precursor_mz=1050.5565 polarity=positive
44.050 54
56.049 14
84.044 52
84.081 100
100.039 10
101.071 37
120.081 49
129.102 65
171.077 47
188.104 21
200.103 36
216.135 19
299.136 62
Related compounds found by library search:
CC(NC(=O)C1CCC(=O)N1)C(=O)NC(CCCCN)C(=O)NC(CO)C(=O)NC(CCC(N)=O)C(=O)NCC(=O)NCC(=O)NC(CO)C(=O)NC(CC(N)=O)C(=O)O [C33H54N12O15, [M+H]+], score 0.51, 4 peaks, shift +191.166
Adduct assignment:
[M+H]+
Formula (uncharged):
C46H75N13O15
Predicted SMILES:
CC(=O)NCC(=O)NC(C)C(=O)NC(CCC(N)=O)C(=O)NC(Cc1ccccc1)C(=O)NC(CO)C(=O)NC(CCCCN)C(=O)NC(C(=O)NC(C)C(=O)NC(C)C(=O)NC(CCCCN)C(=O)O)C(C)O
MS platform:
Orbitrap ID-X, MSn scans merged into one pseudo-MS2
Which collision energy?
merged NCE 20/30/40/60
